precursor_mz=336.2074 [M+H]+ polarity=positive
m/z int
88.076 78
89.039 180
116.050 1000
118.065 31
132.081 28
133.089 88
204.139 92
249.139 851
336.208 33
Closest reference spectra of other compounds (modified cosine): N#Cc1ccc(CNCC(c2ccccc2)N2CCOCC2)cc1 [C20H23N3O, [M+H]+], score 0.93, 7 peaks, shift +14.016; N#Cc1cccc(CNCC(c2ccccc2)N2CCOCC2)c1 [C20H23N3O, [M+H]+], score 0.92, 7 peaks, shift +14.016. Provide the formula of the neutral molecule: C21H25N3O. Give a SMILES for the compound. Cc1cccc(C(CNCc2cccc(C#N)c2)N2CCOCC2)c1. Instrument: Bruker timsTOF Pro 2. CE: stepped 20/40/60 eV. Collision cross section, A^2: 182.8.
